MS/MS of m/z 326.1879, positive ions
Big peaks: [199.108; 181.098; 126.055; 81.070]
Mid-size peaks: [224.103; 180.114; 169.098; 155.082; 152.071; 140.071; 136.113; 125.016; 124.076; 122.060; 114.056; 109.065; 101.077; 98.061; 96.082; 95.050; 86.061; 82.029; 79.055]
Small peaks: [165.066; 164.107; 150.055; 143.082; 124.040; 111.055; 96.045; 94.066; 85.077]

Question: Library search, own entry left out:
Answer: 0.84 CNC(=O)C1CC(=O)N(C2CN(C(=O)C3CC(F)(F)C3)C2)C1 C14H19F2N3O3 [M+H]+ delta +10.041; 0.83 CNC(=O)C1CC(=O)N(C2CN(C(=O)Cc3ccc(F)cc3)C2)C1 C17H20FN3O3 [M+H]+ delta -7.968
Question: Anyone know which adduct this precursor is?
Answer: [M+H]+
Question: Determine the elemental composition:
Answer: C16H24FN3O3
Question: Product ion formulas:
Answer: 181.098 C9H13N2O2+, 140.071 C7H10NO2+, 126.055 C6H8NO2+, 96.082 C6H10N+, 81.070 C6H9+
Question: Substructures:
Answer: amide; lactam
Question: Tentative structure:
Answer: CNC(=O)C1CC(=O)N(C2CN(C(=O)C3(F)CCCCC3)C2)C1
Question: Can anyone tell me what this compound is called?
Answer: 1-[1-(1-fluorocyclohexanecarbonyl)azetidin-3-yl]-N-methyl-5-oxopyrrolidine-3-carboxamide
Question: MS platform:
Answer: Bruker timsTOF Pro 2
Question: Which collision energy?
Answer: 40 eV
Question: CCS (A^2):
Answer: 174.8
